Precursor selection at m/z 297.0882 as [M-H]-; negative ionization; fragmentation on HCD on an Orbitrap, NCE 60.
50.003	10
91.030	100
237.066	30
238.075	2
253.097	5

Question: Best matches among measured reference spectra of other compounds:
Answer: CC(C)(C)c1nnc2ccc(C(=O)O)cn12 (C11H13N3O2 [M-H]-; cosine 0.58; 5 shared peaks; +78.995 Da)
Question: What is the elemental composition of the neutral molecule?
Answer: C16H14N2O4
Question: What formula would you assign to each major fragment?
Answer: 253.097 C15H13N2O2-, 237.066 C14H9N2O2-
Question: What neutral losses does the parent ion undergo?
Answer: CO2 (carbon dioxide) to 253.097
Question: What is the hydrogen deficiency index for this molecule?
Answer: 11
Question: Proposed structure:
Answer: c1(N)nc2oc3ccc(C(C)C)cc3c(=O)c2cc1C(=O)O
Question: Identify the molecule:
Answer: amlexanox
